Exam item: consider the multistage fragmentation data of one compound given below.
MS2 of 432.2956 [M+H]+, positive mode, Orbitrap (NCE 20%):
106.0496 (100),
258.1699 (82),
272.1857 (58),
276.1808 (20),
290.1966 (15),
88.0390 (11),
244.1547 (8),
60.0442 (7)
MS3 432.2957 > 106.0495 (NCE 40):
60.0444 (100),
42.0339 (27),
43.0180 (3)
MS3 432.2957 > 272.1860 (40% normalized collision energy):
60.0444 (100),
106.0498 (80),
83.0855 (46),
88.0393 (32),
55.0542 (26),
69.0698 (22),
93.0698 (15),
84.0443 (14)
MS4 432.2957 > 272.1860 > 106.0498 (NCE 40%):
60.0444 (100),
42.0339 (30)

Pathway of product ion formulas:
C22H42NO7+ -(C19H34O4)-> C3H8NO3+
C22H42NO7+ -(C8H16O3)-> C14H26NO4+ -(C11H18O)-> C3H8NO3+
1. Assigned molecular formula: C22H41NO7
2. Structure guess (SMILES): CCC(C)CCC(O)CC(=O)OC(CCCCC(C)C)CC(=O)NC(CO)C(=O)O
